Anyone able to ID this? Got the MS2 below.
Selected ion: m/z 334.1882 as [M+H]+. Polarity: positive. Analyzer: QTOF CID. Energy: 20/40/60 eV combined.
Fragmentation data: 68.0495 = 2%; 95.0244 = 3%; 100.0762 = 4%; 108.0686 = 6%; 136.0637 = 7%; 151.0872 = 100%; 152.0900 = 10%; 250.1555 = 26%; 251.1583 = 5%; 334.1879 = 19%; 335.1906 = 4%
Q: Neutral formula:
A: C16H23N5O3
Q: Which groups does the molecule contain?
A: amide, methoxy, pyrrolidine, pyrazole
Q: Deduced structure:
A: COC1CC(c2nc(C)no2)N(C(=O)c2cc(C(C)(C)C)n[nH]2)C1
